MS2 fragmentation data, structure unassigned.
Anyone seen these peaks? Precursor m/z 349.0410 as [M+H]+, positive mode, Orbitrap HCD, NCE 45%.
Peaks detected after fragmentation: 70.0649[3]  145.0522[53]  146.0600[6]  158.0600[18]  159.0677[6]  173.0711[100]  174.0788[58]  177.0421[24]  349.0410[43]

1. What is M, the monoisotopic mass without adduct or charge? 348.0335
2. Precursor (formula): C16H14ClN2O3S+
3. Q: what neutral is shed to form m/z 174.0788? C6H4ClO2S
4. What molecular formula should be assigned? C16H13ClN2O3S
5. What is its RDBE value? 11
6. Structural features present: sulfonamide; benzene ring; pyridine; furan; aryl chloride
7. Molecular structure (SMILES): O=S(=O)(NCc1cncc(-c2ccco2)c1)c1ccccc1Cl
